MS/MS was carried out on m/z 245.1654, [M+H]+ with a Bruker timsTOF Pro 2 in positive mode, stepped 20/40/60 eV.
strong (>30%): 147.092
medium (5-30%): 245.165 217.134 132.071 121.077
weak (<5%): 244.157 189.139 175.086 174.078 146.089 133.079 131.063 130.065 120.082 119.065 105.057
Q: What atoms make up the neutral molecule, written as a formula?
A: C15H20N2O
Q: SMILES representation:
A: CC(C(=O)Nc1ccc2c(c1)CCCN2)C1CC1
